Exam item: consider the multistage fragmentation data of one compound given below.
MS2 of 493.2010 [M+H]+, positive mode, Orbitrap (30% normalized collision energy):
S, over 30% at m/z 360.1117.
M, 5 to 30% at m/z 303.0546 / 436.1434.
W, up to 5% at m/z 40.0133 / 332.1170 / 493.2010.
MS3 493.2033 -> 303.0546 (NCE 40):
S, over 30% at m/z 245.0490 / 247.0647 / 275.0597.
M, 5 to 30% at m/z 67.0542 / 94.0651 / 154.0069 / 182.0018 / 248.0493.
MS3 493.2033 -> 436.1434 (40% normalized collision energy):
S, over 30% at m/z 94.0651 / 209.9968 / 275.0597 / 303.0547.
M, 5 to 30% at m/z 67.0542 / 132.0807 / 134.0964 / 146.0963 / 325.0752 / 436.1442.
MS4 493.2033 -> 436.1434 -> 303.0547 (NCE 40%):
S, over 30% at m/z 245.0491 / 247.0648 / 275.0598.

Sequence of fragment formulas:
C25H29N6O3S+ -(C12H18N2)-> C13H11N4O3S+
C25H29N6O3S+ -(C3H7N)-> C22H22N5O3S+ -(C9H11N)-> C13H11N4O3S+
Formula	C25H28N6O3S
Smiles	O=C(NC1CC1)C1CCCN(c2nc3ncn(CC(=O)N4CCc5ccccc5C4)c(=O)c3s2)C1
